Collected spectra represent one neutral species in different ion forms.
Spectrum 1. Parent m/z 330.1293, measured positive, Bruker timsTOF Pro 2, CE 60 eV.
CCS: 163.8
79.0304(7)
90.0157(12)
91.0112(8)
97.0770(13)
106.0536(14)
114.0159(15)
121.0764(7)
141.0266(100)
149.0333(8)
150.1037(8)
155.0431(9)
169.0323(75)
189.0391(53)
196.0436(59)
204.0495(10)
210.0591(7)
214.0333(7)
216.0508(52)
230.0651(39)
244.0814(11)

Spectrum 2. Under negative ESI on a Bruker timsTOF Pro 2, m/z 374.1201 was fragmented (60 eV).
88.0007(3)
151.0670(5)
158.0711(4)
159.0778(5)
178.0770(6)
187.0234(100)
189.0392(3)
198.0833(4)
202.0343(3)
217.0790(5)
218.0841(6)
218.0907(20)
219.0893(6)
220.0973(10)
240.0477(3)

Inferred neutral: 329.1220 from 330.1293 as [M+H]+, 329.1219 from 374.1201 as [M+HCOO]-
Formula	C12H14F3N7O
Fragments	from the [M+HCOO]- precursor, 218.0841 C10H9FN5-; 202.0343 C6H3F3N5-; 187.0234 C6H2F3N4-
Smiles	NC(=O)N1CCCN(c2ccc3nnc(C(F)(F)F)n3n2)CC1
Name	4-[3-(trifluoromethyl)-[1,2,4]triazolo[4,3-b]pyridazin-6-yl]-1,4-diazepane-1-carboxamide
